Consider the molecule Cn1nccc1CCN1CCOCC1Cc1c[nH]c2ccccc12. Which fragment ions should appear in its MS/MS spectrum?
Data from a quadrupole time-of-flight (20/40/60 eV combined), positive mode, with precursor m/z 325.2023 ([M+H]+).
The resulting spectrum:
TALL (over 30%): [98.061 [C5H8NO+],194.130 [C10H16N3O+]]
MEDIUM (5 to 30%): [86.061 [C4H8NO+],109.077 [C6H9N2+],130.066 [C9H8N+],144.082 [C10H10N+],229.135 [C14H17N2O+],325.203 [C19H25N4O+]]
Ion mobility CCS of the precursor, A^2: 170.2
